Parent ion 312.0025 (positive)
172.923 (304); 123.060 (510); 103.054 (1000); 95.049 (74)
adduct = [M+H]+
formula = C13H11BrFNO2
precursor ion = C13H12BrFNO2+
fragments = 172.923 C5H2BrO2+; 123.060 C8H8F+; 103.054 C8H7+
groups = amide, benzene ring, furan, aryl fluoride, aryl bromide
smiles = O=C(NCCc1ccc(F)cc1)c1ccc(Br)o1
instrument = Orbitrap ID-X
collision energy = NCE 60
